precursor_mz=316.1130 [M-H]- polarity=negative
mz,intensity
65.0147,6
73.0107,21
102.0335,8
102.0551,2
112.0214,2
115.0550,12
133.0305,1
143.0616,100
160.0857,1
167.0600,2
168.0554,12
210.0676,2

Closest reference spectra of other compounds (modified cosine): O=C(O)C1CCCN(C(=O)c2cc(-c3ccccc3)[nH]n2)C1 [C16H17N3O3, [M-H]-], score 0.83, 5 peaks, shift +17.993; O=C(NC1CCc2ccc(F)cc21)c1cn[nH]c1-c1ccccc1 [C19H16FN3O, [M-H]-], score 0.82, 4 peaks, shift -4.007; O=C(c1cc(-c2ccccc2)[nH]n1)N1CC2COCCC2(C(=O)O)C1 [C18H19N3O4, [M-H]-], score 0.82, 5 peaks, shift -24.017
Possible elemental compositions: C16H19N3O2S (+1.5 ppm), C15H21ClFNO3 (+2.8 ppm), C13H18ClF2N5 (-5.1 ppm), C10H19ClF3N5O (-8.7 ppm); 49 CHNOPSFCl formulas within 10 ppm
Formula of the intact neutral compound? C16H19N3O2S
Interpreted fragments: 168.0554 C10H6N3-, 143.0616 C9H7N2-, 73.0107 C3H5S-
Structure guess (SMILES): CC1CN(C(=O)c2cc(-c3ccccc3)[nH]n2)CCS(=O)C1
Which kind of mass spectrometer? Bruker timsTOF Pro 2
Collision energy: 60 eV
CCS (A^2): 189.3
